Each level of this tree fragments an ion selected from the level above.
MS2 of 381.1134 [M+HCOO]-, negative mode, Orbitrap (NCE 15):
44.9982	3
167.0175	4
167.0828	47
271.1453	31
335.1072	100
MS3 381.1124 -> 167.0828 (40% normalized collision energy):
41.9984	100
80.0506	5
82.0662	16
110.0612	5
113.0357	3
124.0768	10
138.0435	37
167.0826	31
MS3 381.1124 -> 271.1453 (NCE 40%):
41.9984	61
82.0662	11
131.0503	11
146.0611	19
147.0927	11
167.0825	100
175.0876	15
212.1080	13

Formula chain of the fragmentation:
C17H21N2O6S- -(C9H10O4S)-> C8H11N2O2-
C17H21N2O6S- -(CH2O4S)-> C16H19N2O2-
{"formula": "C16H20N2O4S", "smiles": "CNC(=O)C1(NC(=O)C2Cc3ccccc3S2(=O)=O)CCCC1"}
